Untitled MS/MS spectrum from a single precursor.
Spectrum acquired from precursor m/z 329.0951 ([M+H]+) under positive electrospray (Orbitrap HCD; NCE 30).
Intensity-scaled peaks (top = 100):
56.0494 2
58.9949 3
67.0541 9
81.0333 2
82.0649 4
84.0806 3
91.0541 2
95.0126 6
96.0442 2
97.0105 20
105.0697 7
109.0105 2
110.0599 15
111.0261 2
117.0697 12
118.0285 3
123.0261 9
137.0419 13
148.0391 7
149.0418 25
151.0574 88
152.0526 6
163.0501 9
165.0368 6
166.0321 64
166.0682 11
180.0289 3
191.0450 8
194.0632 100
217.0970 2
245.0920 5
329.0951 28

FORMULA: C17H16N2O3S
SMILES: o1nc(C(=O)N2CCC(c3cccs3)CC2)cc1-c1ccco1
